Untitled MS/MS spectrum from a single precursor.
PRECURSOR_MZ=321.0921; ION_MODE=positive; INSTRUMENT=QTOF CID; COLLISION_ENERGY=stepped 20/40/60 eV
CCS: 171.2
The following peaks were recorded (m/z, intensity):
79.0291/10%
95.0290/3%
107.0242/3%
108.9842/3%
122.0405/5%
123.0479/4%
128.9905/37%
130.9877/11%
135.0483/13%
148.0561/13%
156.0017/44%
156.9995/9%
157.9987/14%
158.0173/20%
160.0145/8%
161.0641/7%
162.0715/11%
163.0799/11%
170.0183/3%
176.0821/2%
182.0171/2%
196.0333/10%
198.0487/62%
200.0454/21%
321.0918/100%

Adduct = [M+H]+
Precursor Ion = C15H15ClFN4O+
Formula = C15H14ClFN4O
Rdbe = 10
Smiles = O=C(NC1CCN(c2ccc(Cl)c(F)c2)C1)c1cnccn1
Name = N-[1-(4-chloro-3-fluorophenyl)pyrrolidin-3-yl]pyrazine-2-carboxamide
